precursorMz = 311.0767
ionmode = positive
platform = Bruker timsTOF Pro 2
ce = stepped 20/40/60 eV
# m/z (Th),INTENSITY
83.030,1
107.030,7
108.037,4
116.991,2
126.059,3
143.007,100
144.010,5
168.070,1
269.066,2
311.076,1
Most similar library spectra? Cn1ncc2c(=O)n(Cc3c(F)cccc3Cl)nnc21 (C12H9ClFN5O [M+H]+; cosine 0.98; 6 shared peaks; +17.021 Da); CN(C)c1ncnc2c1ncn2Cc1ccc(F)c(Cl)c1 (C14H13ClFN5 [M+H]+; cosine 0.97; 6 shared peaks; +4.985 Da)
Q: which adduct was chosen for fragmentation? [M+H]+
Candidate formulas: C9H19N4O2PS2 (+2.3 ppm), C15H13ClF2N2O (+3.1 ppm), C12H17ClF2N2OS (-7.7 ppm), C12H13F3O6 (+9.7 ppm); 66 CHNOPSFCl formulas within 10 ppm
Empirical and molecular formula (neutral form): C15H13ClF2N2O
Parent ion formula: C15H14ClF2N2O+
Double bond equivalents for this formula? 9
Identify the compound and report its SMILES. CC(=O)Nc1cc(NCc2ccc(Cl)cc2F)ccc1F
